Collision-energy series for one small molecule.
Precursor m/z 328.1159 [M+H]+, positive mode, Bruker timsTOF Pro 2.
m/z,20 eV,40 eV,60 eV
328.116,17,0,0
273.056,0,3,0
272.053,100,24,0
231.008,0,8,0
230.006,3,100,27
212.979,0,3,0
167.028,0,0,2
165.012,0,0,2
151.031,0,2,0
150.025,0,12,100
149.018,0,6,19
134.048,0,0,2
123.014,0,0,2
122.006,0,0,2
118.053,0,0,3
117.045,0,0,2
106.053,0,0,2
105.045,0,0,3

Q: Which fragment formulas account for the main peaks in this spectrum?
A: 272.053 C10H14N3O2S2+; 230.006 C7H8N3O2S2+
Q: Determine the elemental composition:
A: C14H21N3O2S2
Q: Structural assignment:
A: CCCn1c(SC(C)CC)nc2cc(S(N)(=O)=O)ccc21
Q: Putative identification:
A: 2-(butan-2-ylsulfanyl)-1-propyl-1H-1,3-benzodiazole-5-sulfonamide
